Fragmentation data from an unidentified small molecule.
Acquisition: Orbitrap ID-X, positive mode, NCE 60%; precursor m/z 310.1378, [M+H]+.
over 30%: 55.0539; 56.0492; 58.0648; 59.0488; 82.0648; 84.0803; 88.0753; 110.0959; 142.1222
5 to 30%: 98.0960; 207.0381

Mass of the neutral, [M+H]+ basis: 310.1378 - 1.0073 = 309.1305 Da
Of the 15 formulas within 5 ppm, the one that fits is C15H20FN3OS (-1.9 ppm, RDBE 7).
Going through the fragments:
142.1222 C8H16NO+, loss of C7H5FN2S
88.0753 C4H10NO+, loss of C11H11FN2S
84.0803 C5H10N+, loss of C10H11FN2OS; tetrahydropyridinium (piperidine type)
59.0488 C3H7O+, loss of C12H14FN3S
58.0648 C3H8N+, loss of C12H13FN2OS
56.0492 C3H6N+, loss of C12H15FN2OS
55.0539 C4H7+, loss of C11H14FN3OS
Record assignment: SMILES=COCCN1CCC(Nc2nc3cccc(F)c3s2)CC1; formula=C15H20FN3OS
